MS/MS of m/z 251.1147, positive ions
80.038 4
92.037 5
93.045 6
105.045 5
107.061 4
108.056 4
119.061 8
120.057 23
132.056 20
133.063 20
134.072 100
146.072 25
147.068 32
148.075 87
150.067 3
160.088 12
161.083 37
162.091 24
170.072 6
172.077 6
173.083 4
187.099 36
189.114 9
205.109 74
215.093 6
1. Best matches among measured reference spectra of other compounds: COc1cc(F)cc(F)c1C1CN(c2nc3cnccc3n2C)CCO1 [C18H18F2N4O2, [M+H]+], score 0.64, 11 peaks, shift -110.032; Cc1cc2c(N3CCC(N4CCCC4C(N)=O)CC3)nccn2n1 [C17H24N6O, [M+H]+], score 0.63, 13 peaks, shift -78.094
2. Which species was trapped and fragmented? [M+H]+
3. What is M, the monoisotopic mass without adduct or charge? 250.1066
4. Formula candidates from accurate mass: C11H14N4O3 (+3.3 ppm), C9H16F2N4S (+4.2 ppm), C6H15ClN8O (+6.8 ppm), C10H18O7 (+8.7 ppm); 11 CHNOPSFCl formulas within 10 ppm
5. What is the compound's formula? C11H14N4O3
6. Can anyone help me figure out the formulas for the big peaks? 205.109 C10H13N4O+, 187.099 C10H11N4+, 161.083 C8H9N4+, 147.068 C7H7N4+, 134.072 C7H8N3+
7. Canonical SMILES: Cc1cc2c(NCC(C)(O)C(=O)O)nccn2n1
8. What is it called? 2-hydroxy-2-methyl-3-({2-methylpyrazolo[1,5-a]pyrazin-4-yl}amino)propanoic acid
9. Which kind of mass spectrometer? Bruker timsTOF Pro 2
10. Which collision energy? 40 eV
